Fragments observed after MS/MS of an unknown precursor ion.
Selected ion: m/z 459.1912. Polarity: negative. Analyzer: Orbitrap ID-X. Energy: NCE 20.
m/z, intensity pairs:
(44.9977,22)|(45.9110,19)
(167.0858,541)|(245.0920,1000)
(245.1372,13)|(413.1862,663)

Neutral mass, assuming [M+HCOO]-: 459.1912 - 44.9982 = 414.1930 Da.
For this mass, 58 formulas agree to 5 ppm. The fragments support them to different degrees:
C21H27ClN6O -1.2 ppm, 99%
C22H30F3O2P -1.3 ppm, 99%
C26H26N2O3 -3.2 ppm, 99%
Equal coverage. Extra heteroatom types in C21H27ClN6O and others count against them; C26H26N2O3 stands (-3.2 ppm, RDBE 15).
Major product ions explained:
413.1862 C26H25N2O3-, loss of formic acid from the adduct (CH2O2)
245.0920 C13H13N2O3-, loss of C14H14O2
167.0858 C13H11-, loss of C14H16N2O5
Substructures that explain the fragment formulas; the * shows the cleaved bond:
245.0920 *C(=O)Nc1cccc(C(=O)NCC2CCCO2)c1
167.0858 *C(c1ccccc1)c1ccccc1
Verdict: 3-[(diphenylacetyl)amino]-N-(tetrahydro-2-furanylmethyl)benzamide, formula C26H26N2O3, SMILES O=C(NCC1CCCO1)c1cccc(NC(=O)C(c2ccccc2)c2ccccc2)c1.
